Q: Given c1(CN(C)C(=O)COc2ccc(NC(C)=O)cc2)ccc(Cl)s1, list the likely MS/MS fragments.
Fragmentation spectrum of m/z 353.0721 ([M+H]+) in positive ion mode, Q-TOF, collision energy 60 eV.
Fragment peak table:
Major (>30%)	130.973
Moderate (5-30%)	78.941,87.000,94.066,94.996
Minor (<5%)	68.980,77.039,92.051,96.003,122.061
